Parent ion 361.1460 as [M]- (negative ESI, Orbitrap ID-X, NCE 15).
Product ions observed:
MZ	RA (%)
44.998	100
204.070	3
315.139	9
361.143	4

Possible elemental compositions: C18H23N3O3S (-1.6 ppm), C18H20F5NO (-2.9 ppm), C15H24FN3O4S (-4.7 ppm); 39 CHNOPSFCl formulas within 5 ppm
Deduce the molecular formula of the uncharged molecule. C18H23N3O3S
m/z 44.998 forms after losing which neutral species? C17H22N3OS
